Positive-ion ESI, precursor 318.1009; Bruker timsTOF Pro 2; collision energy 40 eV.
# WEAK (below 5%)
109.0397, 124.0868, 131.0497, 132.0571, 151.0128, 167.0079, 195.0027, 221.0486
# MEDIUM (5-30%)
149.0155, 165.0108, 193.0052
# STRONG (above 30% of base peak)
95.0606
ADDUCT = [M+H]+
NEUTRAL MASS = 317.0931
PRECURSOR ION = C16H17ClN3O2+
FRAGMENTS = 193.0052 C10H6ClO2+, 165.0108 C9H6ClO+, 149.0155 C9H6Cl+, 95.0606 C5H7N2+
FORMULA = C16H16ClN3O2
SMILES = CN(Cc1cnn(C)c1)C(=O)C1=Cc2cc(Cl)ccc2OC1
